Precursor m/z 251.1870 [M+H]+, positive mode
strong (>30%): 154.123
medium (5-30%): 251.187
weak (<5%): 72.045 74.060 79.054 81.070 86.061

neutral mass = 250.1794
candidate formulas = C13H22N4O (+1.4 ppm), C10H23FN4O2 (-3.1 ppm), C11H27N2O2P (-5.2 ppm), C12H27ClN2O (-5.9 ppm), C12H26O5 (+6.8 ppm)
formula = C13H22N4O
fragments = 154.123 C9H16NO+; 86.061 C4H8NO+
rdbe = 5
smiles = n1(C)c(C)nnc1CN1CCOC2CCCCC21
instrument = Bruker timsTOF Pro 2
collision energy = stepped 20/40/60 eV
ccs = 160.2
